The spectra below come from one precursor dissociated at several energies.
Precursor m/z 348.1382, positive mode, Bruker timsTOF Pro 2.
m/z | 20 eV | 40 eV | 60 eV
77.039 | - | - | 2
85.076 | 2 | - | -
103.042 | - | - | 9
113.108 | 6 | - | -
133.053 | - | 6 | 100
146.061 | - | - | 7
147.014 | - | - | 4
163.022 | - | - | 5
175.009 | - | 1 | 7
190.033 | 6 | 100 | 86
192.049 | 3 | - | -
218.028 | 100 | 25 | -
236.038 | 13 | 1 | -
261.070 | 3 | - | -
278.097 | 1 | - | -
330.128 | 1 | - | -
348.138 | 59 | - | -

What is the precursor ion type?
[M+H]+
Write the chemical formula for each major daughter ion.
218.028 C11H8NO2S+, 190.033 C10H8NOS+
Anyone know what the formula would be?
C17H21N3O3S
Output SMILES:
COc1ccc(-c2ncc(C(=O)N3CCNC(CCO)C3)s2)cc1
Common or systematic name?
2-{4-[2-(4-methoxyphenyl)-1,3-thiazole-5-carbonyl]piperazin-2-yl}ethan-1-ol
